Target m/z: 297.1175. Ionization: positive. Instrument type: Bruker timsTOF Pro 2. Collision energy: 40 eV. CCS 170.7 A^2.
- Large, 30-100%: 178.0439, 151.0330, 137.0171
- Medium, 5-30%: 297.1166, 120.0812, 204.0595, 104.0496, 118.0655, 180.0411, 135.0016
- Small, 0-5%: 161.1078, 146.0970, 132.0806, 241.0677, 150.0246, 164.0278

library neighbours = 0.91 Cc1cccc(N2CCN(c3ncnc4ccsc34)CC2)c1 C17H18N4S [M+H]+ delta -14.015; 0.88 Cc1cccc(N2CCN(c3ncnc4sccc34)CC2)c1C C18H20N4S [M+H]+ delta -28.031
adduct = [M+H]+
formula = C16H16N4S
precursor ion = C16H17N4S+
fragments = 178.0439 C8H8N3S+; 137.0171 C6H5N2S+; 120.0812 C8H10N+
smiles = c1ccc(N2CCN(c3ncnc4sccc34)CC2)cc1
name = 1-phenyl-4-{thieno[2,3-d]pyrimidin-4-yl}piperazine
